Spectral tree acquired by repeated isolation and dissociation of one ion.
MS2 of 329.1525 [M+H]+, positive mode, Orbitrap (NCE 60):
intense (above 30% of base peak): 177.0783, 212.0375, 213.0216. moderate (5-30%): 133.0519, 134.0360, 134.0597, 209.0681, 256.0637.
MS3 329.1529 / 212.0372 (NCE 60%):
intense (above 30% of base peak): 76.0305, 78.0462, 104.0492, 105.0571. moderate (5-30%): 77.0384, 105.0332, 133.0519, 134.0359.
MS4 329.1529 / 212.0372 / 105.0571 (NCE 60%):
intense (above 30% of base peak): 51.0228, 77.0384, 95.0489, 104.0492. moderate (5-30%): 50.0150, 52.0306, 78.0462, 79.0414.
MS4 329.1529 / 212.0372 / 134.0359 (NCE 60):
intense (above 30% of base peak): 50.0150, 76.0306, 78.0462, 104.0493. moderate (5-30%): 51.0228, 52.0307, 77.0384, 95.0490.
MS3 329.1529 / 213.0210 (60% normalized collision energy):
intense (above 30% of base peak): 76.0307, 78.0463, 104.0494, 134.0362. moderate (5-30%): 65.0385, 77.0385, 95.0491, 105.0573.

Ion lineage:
C15H25N2O4S+, minus C6H15NO gives C9H10NO3S+, minus C2H3O3S gives C7H7N+
C15H25N2O4S+, minus C6H15NO gives C9H10NO3S+, minus CH4NOS gives C8H6O2+
C15H25N2O4S+, minus C6H16N2 gives C9H9O4S+
- MolecularFormula: C15H24N2O4S
- Which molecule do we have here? tiapride
- Molecular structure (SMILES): CCN(CC)CCNC(=O)c1cc(S(C)(=O)=O)ccc1OC
